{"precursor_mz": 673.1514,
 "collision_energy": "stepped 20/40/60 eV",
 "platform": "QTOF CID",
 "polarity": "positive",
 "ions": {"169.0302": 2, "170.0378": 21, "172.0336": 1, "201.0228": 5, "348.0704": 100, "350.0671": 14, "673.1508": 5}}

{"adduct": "[2M+Na]+", "formula": "C15H19NO3S2", "groups": "thiophene", "smiles": "O1CCCCC1CS(=O)Cc1nc(-c2ccsc2)oc1C"}
